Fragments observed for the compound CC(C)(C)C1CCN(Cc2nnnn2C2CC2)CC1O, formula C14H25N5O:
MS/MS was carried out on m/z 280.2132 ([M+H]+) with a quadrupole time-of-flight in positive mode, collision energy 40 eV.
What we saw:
170.1546 = 100, 114.0919 = 22, 109.1017 = 8, 97.1012 = 8, 83.0854 = 7, 152.1439 = 7, 86.0601 = 7, 96.0809 = 5, 140.1443 = 4, 83.0491 = 4
CCS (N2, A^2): 171.6
